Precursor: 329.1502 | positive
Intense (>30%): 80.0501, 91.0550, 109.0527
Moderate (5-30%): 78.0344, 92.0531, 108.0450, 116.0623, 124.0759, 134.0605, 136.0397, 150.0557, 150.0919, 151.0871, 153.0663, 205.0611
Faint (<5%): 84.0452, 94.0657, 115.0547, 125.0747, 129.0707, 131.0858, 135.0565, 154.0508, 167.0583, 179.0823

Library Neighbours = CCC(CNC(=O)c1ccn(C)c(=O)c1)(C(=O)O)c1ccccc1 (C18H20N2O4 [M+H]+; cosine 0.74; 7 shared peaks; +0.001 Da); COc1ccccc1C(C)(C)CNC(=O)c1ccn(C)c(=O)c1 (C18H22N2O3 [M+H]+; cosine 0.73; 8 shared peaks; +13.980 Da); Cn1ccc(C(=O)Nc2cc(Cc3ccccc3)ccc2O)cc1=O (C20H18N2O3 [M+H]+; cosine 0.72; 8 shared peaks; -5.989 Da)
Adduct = [M+H]+
Neutral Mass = 328.1423
Formula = C18H20N2O4
Precursor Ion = C18H21N2O4+
Diagnostic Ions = 91.0550 = benzyl/tropylium
Smiles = CC(NC(=O)c1ccn(C)c(=O)c1)C(Cc1ccccc1)C(=O)O
Instrument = Bruker timsTOF Pro 2
Collision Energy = 60 eV
Ccs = 177.9
